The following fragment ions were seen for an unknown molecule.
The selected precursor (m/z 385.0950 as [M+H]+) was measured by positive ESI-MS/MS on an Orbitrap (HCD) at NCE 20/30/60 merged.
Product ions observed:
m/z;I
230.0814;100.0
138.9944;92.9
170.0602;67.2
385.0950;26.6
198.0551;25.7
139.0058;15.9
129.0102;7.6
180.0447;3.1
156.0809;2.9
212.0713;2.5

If [M+H]+ is correct, the neutral compound is 385.0950 - 1.0073 = 384.0877 Da.
87 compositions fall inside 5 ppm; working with C20H17ClN2O4 (+0.1 ppm; RDBE 13).
MS2 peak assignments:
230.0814 C13H12NO3+, loss of C7H6ClNO
198.0551 C12H8NO2+, loss of C8H10ClNO2
180.0447 C12H6NO+, loss of C8H12ClNO3
170.0602 C11H8NO+, loss of C9H10ClNO3
138.9944 C7H4ClO+, loss of C13H14N2O3
Annotated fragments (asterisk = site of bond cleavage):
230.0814 *C(Cc1cc(=O)[nH]c2ccccc12)C(=O)OC
198.0551 *C(=O)C(*)Cc1cc(=O)[nH]c2ccccc12
170.0602 *C(*)Cc1cc(=O)[nH]c2ccccc12
138.9944 *C(=O)c1ccc(Cl)cc1
The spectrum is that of Rebamipide methyl ester, C20H17ClN2O4, SMILES COC(=O)C(Cc1cc(=O)[nH]c2ccccc12)NC(=O)c1ccc(Cl)cc1.
